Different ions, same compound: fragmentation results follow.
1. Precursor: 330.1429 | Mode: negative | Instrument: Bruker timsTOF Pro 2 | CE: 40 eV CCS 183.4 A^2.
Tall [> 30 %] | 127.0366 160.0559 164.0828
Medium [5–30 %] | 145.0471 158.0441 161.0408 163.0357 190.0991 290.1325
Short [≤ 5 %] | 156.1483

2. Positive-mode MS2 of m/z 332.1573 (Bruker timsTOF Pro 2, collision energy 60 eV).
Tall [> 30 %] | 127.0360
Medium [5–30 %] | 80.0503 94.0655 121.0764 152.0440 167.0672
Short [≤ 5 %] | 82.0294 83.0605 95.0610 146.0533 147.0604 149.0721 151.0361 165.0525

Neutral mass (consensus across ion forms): 331.1502 from 330.1429 as [M-H]-, 331.1500 from 332.1573 as [M+H]+
Formula	C18H19F2N3O
Fragments	from the [M+H]+ precursor, 167.0672 C10H9F2+, 152.0440 C9H6F2+, 147.0604 C10H8F+, 127.0360 C7H5F2+, 121.0764 C7H9N2+
Smiles	Cn1cc(C(=O)NC2CCCc3c(F)cc(F)cc32)c(C2CC2)n1
